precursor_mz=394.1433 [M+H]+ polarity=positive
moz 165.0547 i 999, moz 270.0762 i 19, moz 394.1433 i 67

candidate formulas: C18H23N3O5S (+0.5 ppm), C16H25F2N3O2S2 (+1.0 ppm), C15H21F2N3O7 (+3.2 ppm), C21H22F3NOS (-3.6 ppm), C13H23F4N3O4S (+3.8 ppm); 67 CHNOPSFCl formulas within 5 ppm
formula: C18H23N3O5S
smiles: C1CC(S(=O)(=O)c2nccn2C)CCN1C(=O)c1ccc(OC)c(OC)c1
instrument: Orbitrap ID-X
collision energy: NCE 20%
